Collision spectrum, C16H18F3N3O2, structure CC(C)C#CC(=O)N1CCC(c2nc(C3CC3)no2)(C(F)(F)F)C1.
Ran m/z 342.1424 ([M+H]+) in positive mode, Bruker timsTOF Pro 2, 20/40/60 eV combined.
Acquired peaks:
342.1434	1.00
95.0494	0.85
67.0546	0.25
65.0390	0.11
248.1008	0.04
274.0795	0.04
166.0481	0.03
109.0396	0.03
